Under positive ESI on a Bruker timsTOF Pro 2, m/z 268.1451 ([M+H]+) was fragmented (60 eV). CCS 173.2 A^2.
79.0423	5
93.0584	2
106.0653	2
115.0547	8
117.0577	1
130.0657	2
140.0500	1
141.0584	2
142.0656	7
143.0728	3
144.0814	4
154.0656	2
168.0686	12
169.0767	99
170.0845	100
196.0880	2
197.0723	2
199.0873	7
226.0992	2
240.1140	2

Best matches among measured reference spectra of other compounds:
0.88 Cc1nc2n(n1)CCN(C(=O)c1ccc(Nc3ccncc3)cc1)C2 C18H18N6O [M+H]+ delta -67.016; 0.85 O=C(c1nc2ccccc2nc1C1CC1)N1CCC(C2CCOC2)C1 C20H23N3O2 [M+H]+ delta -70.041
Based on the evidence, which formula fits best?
C16H17N3O
Annotated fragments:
199.0873 C12H11N2O+, 170.0845 C11H10N2+, 169.0767 C11H9N2+, 168.0686 C11H8N2+, 144.0814 C10H10N+, 143.0728 C10H9N+, 142.0656 C10H8N+, 79.0423 C5H5N+
Mass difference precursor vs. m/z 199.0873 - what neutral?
C4H7N
Best-matching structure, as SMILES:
c1cc(C(=O)N2CCCC2)ccc1Nc1ccncc1
